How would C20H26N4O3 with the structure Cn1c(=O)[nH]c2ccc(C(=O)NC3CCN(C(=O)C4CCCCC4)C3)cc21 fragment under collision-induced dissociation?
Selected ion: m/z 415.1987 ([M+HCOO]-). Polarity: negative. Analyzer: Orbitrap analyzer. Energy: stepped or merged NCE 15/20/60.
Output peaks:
m/z 132.032 ... 9 / 147.056 ... 87 / 172.051 ... 9 / 190.062 ... 7 / 200.082 ... 4 / 369.193 ... 100.
